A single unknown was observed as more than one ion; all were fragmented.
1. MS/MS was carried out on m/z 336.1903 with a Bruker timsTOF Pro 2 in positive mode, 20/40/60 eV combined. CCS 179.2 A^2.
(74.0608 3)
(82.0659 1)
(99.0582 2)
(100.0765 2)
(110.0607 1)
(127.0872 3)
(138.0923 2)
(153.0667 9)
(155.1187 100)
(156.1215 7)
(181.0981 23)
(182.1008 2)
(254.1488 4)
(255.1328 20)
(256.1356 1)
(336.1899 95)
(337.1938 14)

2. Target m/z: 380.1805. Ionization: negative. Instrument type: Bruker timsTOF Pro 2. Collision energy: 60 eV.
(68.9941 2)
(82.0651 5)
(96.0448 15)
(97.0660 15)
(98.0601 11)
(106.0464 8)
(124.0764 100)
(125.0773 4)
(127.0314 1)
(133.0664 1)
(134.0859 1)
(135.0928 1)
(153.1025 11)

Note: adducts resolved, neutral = 335.1830 from 336.1903 as [M+H]+, 335.1823 from 380.1805 as [M+HCOO]-.
Q: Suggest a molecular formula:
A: C15H24F3N3O2
Q: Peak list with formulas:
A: from the [M+HCOO]- precursor, 153.1025 C8H13N2O-; 124.0764 C7H10NO-; 98.0601 C5H8NO-; 97.0660 C6H9O-; 96.0448 C5H6NO-
Q: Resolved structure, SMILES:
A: CCC(C)C(NC(=O)N1CC(NC(=O)C2CCC2)C1)C(F)(F)F
